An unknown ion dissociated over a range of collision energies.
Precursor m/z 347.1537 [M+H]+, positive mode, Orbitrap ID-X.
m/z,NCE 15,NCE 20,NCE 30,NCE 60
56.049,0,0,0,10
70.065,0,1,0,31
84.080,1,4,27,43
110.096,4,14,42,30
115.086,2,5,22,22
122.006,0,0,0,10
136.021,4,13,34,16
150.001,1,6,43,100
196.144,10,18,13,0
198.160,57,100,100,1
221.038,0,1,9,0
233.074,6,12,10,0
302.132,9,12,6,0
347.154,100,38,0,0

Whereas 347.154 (C17H23N4O2S+) is the most intense fragment under gentle conditions, 150.001 (C7H4NOS+) prevails under harsh ones.
FORMULA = C17H22N4O2S
SMILES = NC(=O)C1CCCN1C1CCN(C(=O)c2cc3ccsc3[nH]2)CC1
